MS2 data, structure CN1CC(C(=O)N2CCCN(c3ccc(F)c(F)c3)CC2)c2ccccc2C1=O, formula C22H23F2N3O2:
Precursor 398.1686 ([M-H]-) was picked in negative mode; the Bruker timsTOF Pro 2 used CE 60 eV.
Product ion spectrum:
{(68.0518 6)(C4H6N-) (93.0160 4) (108.0238 4)(C6H3FN-) (113.0203 50)(C6H3F2-) (128.0312 31)(C6H4F2N-) (128.0503 5)(C9H6N-) (130.0642 8) (130.0731 11) (140.0306 6)(C7H4F2N-) (142.0484 11)(C7H6F2N-) (152.0299 4)(C8H4F2N-) (152.0453 6) (154.0466 43)(C8H6F2N-) (158.0568 4) (186.0574 7)(C11H8NO2-) (188.0716 100)(C11H10NO2-)}
CCS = 195.0
